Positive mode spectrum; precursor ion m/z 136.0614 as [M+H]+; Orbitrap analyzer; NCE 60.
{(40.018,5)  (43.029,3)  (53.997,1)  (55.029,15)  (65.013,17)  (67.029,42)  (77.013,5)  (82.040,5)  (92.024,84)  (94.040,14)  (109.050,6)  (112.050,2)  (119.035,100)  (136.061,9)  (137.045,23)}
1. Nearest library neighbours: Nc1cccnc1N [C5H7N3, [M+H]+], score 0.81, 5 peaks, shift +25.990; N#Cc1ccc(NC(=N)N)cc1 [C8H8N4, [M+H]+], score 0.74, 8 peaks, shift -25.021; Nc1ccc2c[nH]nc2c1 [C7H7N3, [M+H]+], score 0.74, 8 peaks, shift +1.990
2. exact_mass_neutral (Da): 135.0545
3. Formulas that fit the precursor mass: C5H5N5 (-2.8 ppm)
4. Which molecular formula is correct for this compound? C5H5N5
5. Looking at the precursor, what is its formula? C5H6N5+
6. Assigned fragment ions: 119.035 C5H3N4+
7. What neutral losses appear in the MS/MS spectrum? H3N (ammonia) to 119.035
8. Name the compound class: Purines and purine derivatives
9. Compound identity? adenine
10. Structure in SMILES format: Nc1ncnc2nc[nH]c12
11. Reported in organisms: Homo sapiens, Escherichia coli, among others
